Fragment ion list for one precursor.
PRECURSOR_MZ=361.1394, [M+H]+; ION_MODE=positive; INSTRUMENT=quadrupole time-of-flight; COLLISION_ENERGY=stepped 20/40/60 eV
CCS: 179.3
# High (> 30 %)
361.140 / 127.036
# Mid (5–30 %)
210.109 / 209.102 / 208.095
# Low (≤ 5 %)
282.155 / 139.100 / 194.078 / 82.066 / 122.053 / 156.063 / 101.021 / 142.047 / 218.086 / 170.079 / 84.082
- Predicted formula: C16H22F2N2O3S
- Compound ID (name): N-{1-[(2,6-difluorophenyl)methyl]piperidin-3-yl}-2-methanesulfonylpropanamide
- Canonical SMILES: CC(C(=O)NC1CCCN(Cc2c(F)cccc2F)C1)S(C)(=O)=O
